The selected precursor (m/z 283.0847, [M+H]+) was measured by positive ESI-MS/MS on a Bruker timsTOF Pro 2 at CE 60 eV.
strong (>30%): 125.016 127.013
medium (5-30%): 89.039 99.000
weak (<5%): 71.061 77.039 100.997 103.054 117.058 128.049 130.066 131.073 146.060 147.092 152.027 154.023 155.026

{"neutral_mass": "282.0771", "diagnostic_ions": "125.016 = chlorobenzyl, 77.039 = phenyl", "formula": "C13H15ClN2O3", "rdbe": "7", "groups": "ester, lactam, methoxy, tertiary amine, benzene ring, piperazine, aryl chloride", "name": "methyl 2-[2-(2-chlorophenyl)-3-oxopiperazin-1-yl]acetate", "smiles": "COC(=O)CN1CCNC(=O)C1c1ccccc1Cl"}
